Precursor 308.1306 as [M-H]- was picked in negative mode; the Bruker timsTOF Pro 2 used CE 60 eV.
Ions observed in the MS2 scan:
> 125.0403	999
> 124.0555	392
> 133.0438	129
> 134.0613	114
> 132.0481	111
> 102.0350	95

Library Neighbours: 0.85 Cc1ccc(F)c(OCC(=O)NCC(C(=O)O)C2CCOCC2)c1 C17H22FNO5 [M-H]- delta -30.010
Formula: C16H20FNO4
Precursor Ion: C16H19FNO4-
Fragments: 134.0613 C8H8NO-; 125.0403 C7H6FO-; 124.0555 C7H7FN-
Rdbe: 7
Groups: carboxylic acid; amide; benzene ring; aryl fluoride
Smiles: Cc1ccc(F)c(OCC(=O)NC2CCC(C(=O)O)CC2)c1
Name: 4-[2-(2-fluoro-5-methylphenoxy)acetamido]cyclohexane-1-carboxylic acid
